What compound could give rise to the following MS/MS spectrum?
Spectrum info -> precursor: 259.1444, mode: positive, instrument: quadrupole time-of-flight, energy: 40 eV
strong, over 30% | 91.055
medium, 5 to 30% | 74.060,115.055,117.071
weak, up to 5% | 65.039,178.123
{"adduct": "[M+H]+", "neutral_mass": "258.1368", "diagnostic_ions": "91.055 = benzyl/tropylium", "formula": "C15H18N2O2", "groups": "urea, benzene ring, morpholine, alkyne", "smiles": "C#CCNC(=O)N1CCOC(Cc2ccccc2)C1"}
